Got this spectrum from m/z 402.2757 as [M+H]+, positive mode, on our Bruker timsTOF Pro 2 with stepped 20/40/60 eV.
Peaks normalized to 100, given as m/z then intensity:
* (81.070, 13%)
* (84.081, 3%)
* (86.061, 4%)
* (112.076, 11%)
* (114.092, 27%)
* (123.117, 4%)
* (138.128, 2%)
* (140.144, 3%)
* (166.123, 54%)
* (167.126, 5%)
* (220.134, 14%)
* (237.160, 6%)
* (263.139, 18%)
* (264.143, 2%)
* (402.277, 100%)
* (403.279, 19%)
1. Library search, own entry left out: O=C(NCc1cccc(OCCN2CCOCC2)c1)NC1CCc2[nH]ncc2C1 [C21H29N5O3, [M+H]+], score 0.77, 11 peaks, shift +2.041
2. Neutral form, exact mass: 401.2678
3. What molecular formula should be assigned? C23H35N3O3
4. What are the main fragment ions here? 263.139 C14H19N2O3+, 166.123 C10H16NO+, 114.092 C6H12NO+
5. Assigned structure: O=C(NCc1cccc(OCCN2CCOCC2)c1)N1CCCC12CCCCC2
